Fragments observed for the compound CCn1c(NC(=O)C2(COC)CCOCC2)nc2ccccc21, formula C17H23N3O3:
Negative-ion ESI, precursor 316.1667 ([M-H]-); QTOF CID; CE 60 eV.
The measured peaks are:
m/z | intensity
:--- | :---
117.043 | 6
131.048 | 24
132.057 | 85
142.041 | 34
144.056 | 20
158.034 | 100
158.073 | 4
171.042 | 5
182.072 | 11
194.071 | 4
195.081 | 4
198.104 | 6
